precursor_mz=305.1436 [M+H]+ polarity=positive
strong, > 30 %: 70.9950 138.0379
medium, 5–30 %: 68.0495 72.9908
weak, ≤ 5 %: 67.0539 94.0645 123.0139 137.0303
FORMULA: C15H20N4OS
FRAGMENTS: 138.0379 C7H8NS+; 67.0539 C5H7+
GROUPS: thiazole
NAME: 5-(cyclopentylmethyl)-N-[(2-cyclopropyl-1,3-thiazol-4-yl)methyl]-1,3,4-oxadiazol-2-amine
SMILES: c1sc(C2CC2)nc1CNc1nnc(CC2CCCC2)o1
INSTRUMENT: Bruker timsTOF Pro 2
COLLISION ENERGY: 60 eV
CCS: 176.0
